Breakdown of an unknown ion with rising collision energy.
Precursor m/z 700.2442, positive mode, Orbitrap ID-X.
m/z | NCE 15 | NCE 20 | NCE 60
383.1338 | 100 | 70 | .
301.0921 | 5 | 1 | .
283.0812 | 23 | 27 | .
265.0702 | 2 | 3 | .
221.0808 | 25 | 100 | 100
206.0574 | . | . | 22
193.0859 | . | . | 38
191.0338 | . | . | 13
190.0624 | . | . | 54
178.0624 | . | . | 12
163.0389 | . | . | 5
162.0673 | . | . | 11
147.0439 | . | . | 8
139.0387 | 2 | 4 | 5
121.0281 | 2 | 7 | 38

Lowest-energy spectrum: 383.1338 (C18H23O9+) on top. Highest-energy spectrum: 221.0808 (C12H13O4+) on top.
Question: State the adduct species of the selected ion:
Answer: [M+NH4]+
Question: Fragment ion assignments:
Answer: 383.1338 C18H23O9+, 283.0812 C13H15O7+, 221.0808 C12H13O4+, 206.0574 C11H10O4+, 193.0859 C11H13O3+, 191.0338 C10H7O4+, 190.0624 C11H10O3+, 178.0624 C10H10O3+
Question: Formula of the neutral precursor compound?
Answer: C31H38O17
Question: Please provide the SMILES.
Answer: COc1cc(C=CC(=O)OC2C(O)C(CO)OC2(CO)OC2OC(COC(=O)c3ccc(O)cc3)C(O)C(O)C2O)cc(OC)c1OC
Question: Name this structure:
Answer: Tenuifoliside A
Question: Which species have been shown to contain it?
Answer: Polygala tenuifolia, Polygala sibirica
